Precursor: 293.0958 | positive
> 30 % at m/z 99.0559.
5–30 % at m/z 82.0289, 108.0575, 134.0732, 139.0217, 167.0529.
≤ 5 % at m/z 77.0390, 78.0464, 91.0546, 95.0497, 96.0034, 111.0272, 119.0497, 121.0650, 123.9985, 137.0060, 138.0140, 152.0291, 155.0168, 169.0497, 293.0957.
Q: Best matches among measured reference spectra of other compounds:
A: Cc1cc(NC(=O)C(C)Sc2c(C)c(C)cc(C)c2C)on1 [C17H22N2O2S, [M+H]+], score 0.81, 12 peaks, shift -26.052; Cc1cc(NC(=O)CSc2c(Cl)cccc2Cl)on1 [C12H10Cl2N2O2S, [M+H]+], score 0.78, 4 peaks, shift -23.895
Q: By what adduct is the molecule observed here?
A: [M+H]+
Q: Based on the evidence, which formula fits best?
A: C14H16N2O3S
Q: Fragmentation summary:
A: 167.0529 C9H11OS+; 139.0217 C7H7OS+; 99.0559 C4H7N2O+
Q: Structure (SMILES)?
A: COc1ccc(SC(C)C(=O)Nc2cc(C)no2)cc1
Q: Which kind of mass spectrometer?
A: Bruker timsTOF Pro 2
Q: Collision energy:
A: stepped 20/40/60 eV
Q: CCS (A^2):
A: 169.1
